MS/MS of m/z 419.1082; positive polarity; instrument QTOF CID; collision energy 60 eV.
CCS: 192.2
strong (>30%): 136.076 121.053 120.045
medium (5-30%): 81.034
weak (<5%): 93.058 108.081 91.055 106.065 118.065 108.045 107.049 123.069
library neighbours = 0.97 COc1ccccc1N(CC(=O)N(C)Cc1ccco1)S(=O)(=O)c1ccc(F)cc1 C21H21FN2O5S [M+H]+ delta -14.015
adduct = [M+H]+
candidate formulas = C20H19FN2O5S (+2.5 ppm), C12H23FN4O7S2 (+4.1 ppm), C13H23ClN2O11 (+4.5 ppm), C16H21ClFN4O4P (+8.7 ppm); 256 CHNOPSFCl formulas within 10 ppm
formula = C20H19FN2O5S
fragments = 136.076 C8H10NO+; 121.053 C7H7NO+; 120.045 C7H6NO+
smiles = COc1ccccc1N(CC(=O)NCc1ccco1)S(=O)(=O)c1ccc(F)cc1
